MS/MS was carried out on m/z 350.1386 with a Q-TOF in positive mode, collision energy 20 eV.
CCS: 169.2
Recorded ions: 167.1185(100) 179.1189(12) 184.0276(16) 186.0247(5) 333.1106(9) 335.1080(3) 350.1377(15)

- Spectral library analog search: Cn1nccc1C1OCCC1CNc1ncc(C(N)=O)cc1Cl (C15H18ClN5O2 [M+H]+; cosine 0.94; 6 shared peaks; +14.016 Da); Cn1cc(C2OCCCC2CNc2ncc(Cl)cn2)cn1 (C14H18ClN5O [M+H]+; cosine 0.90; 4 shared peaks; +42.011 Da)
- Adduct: [M+H]+
- State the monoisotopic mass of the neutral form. 349.1306
- Candidate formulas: C16H20ClN5O2 (+2.2 ppm), C15H25Cl2N3O2 (-3.0 ppm), C13H26ClF2NO3S (+6.7 ppm); 71 CHNOPSFCl formulas within 10 ppm
- What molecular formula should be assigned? C16H20ClN5O2
- Best-matching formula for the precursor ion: C16H21ClN5O2+
- What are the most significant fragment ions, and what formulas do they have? 333.1106 C16H18ClN4O2+, 184.0276 C7H7ClN3O+, 167.1185 C9H15N2O+
- DBE: 9
- SMILES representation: c1cnn(CC)c1C1OCCC1CNc1ncc(C(N)=O)cc1Cl
